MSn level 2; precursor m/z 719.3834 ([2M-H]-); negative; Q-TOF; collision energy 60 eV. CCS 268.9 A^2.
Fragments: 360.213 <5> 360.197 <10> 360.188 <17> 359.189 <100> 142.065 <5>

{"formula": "C22H24N4O", "fragments": "359.189 C22H23N4O-; 142.065 C10H8N-", "name": "5-phenyl-N-{1-[(pyridin-4-yl)methyl]piperidin-4-yl}-1H-pyrrole-2-carboxamide", "smiles": "O=C(NC1CCN(Cc2ccncc2)CC1)c1ccc(-c2ccccc2)[nH]1"}
